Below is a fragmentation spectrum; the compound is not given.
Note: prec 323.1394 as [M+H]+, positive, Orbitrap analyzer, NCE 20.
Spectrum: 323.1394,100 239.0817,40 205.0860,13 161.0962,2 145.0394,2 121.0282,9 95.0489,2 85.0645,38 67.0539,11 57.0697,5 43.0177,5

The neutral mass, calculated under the [M+H]+ assumption, is 323.1394 - 1.0073 = 322.1321 Da.
Within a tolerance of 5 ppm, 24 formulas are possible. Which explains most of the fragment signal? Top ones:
C10H20FN6O3P +0.8 ppm, 98%
C19H18N2O3 +1.2 ppm, 100%
C9H16F2N8O3 +2.4 ppm, 98%
C13H19N6O2P +4.4 ppm, 90%
The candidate C19H18N2O3 wins on explained fragment intensity; error +1.2 ppm, RDBE 12.
Explaining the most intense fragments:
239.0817 C14H11N2O2+, loss of C5H8O
205.0860 C12H13O3+, loss of C7H6N2
121.0282 C7H5O2+, loss of C12H14N2O
85.0645 C5H9O+, loss of C14H10N2O2
67.0539 C5H7+, loss of C14H12N2O3
The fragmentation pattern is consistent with N#Cc1ccccc1NC(=O)c1ccc(OCC2CCCO2)cc1, formula C19H18N2O3.
